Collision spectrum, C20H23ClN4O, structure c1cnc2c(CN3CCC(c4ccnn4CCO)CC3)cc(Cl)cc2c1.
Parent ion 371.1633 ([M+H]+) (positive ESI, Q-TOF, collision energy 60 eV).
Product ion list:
<mz>176.0266 141.0579 140.0500 114.0471 149.0161</mz>
<y>100 72 7 3 2</y>
<ion>"C10H7ClN+" "C10H7N+" "C10H6N+" "" ""</ion>
Collision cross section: 191.7
